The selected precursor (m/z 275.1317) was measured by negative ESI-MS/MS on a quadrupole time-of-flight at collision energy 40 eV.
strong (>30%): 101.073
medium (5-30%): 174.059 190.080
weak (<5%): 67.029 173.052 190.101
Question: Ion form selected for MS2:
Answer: [M-H]-
Question: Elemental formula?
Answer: C14H17FN4O
Question: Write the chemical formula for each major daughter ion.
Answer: 190.080 C10H9FN3-; 174.059 C10H7FN2-; 101.073 C4H9N2O-
Question: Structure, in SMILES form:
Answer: CN(C)CC(=O)NC(c1ccc(F)cc1)c1ncc[nH]1
